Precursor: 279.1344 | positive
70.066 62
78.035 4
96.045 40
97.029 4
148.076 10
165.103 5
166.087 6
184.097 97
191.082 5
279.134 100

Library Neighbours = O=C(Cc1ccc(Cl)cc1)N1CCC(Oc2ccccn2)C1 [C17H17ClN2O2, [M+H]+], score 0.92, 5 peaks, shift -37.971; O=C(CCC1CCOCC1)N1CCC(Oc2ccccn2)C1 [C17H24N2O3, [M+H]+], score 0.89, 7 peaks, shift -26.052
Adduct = [M+H]+
Formula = C14H18N2O4
Smiles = c1cccnc1OC1CCN(C(=O)C2(O)CCOC2)C1
Instrument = Bruker timsTOF Pro 2
Collision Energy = 20 eV
Ccs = 159.1
